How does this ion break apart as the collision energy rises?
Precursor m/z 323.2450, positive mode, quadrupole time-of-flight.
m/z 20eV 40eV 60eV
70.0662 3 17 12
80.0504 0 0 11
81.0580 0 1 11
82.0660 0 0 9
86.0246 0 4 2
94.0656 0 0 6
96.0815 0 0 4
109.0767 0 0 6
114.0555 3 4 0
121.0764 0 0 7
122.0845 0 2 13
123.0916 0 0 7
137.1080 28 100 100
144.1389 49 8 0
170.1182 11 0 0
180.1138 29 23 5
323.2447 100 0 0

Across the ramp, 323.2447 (C17H31N4O2+) is the base peak at the low end and 137.1080 (C8H13N2+) at the high end.
Which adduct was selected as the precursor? [M+H]+. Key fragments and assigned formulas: 180.1138 C9H14N3O+, 170.1182 C9H16NO2+, 144.1389 C8H18NO+, 137.1080 C8H13N2+, 122.0845 C7H10N2+, 81.0580 C5H7N+, 80.0504 C5H6N+, 70.0662 C4H8N+. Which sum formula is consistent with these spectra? C17H30N4O2. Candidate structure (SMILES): Cc1nn(C)c(C)c1CCNC(=O)N1CCC(OCC(C)C)C1.
